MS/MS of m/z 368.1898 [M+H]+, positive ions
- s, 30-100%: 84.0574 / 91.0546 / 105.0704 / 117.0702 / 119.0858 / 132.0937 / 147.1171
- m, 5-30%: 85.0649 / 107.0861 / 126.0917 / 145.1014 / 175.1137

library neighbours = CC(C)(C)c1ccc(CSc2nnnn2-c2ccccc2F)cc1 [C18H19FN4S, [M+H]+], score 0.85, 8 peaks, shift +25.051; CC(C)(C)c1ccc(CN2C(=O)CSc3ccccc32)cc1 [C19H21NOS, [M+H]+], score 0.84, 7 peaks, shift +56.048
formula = C19H29NO4S
fragments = 147.1171 C11H15+, 132.0937 C10H12+, 84.0574 C5H8O+
smiles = Cc1ccc(C(C)(C)C)cc1S(=O)(=O)C(C)C(=O)NCC1CCCO1
instrument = Bruker timsTOF Pro 2
collision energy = 60 eV
ccs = 191.8
